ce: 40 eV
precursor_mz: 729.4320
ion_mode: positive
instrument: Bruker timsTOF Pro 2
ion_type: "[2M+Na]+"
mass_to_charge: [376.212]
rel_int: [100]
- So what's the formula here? C20H27N5O
